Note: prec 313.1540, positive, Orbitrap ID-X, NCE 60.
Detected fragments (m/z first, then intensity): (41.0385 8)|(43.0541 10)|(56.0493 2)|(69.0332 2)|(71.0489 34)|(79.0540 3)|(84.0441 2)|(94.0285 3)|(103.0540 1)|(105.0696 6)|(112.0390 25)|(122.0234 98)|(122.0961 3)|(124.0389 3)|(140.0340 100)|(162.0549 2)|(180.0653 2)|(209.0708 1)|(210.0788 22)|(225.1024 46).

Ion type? [M+H]+
Proposed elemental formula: C18H20N2O3
Structure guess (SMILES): Cc1ccc(NC(=O)c2cccnc2OC2CCOC2)cc1C
